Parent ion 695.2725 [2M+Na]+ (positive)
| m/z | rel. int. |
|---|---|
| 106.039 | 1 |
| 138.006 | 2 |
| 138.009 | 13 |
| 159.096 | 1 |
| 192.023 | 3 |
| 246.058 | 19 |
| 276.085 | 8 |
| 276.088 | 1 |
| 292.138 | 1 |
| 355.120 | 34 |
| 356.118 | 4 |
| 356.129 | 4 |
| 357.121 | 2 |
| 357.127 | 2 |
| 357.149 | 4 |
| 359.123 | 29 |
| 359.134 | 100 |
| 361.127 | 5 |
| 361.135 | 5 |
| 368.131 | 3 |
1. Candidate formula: C16H21FN4OS
2. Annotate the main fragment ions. 138.009 C3H5N3NaS+
3. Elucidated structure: CC(Sc1nncn1C)C(=O)NCC(C)(C)c1ccccc1F
4. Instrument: Bruker timsTOF Pro 2
5. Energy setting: 60 eV
6. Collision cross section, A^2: 255.0
